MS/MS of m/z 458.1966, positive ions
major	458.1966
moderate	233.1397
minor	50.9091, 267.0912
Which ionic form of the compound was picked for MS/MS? [M+H]+
Neutral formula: C21H27N7O3S
Annotated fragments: 267.0912 C11H15N4O2S+, 233.1397 C12H17N4O+
Can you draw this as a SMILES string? CC(C)n1nnc2cc(S(=O)(=O)N(C)CC(=O)N3CCN(c4ccccn4)CC3)ccc21
Instrument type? Orbitrap ID-X
Energy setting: NCE 20
